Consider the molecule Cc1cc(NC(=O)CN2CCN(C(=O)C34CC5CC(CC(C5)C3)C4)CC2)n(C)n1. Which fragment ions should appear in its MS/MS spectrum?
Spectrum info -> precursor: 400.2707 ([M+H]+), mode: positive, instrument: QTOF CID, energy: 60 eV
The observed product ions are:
HIGH, >30%: 135.118. MID, 5-30%: 107.086; 93.070. LOW, <5%: 79.055; 77.039.
Ion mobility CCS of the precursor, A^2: 201.0
